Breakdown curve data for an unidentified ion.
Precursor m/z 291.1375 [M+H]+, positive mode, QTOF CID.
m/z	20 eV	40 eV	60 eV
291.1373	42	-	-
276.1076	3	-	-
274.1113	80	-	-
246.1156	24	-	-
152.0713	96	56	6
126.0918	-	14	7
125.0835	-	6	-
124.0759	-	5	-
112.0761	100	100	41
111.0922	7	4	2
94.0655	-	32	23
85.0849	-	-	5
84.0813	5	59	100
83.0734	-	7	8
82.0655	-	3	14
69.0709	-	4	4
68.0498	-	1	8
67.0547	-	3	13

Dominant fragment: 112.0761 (C6H10NO+) at low energy, 84.0813 (C5H10N+) at high energy.
FRAGMENTS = 274.1113 C12H20NO4S+; 246.1156 C11H20NO3S+; 152.0713 C8H10NO2+; 126.0918 C7H12NO+; 112.0761 C6H10NO+; 94.0655 C6H8N+; 84.0813 C5H10N+; 82.0655 C5H8N+
FORMULA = C12H22N2O4S
SMILES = CC(C)CS(=O)(=O)CC(=O)N1CCCC(C(N)=O)C1
